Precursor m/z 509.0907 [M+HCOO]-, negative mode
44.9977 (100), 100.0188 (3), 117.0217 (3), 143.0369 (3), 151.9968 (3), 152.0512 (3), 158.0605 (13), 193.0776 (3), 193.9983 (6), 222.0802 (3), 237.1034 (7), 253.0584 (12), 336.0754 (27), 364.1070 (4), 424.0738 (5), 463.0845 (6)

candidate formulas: C21H16F4N4O2S (-1.1 ppm), C15H22Cl2N8O3S (+2.7 ppm), C13H25Cl2F3N2O8 (-3.3 ppm), C21H13F5N4O3 (+3.7 ppm); 211 CHNOPSFCl formulas within 5 ppm
formula: C21H16F4N4O2S
fragments: 463.0845 C21H15F4N4O2S-
neutral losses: CH2O2 (formic acid from the adduct) to 463.0845
rdbe: 14
smiles: c1(C#N)ccc(N2C(=O)C(C)(C)N(c3ccc(C(=O)NC)c(F)c3)C2=S)cc1C(F)(F)F
name: Enzalutamide
instrument: Orbitrap ID-X, MSn scans merged into one pseudo-MS2
collision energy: stepped or merged NCE 15/20/40/60
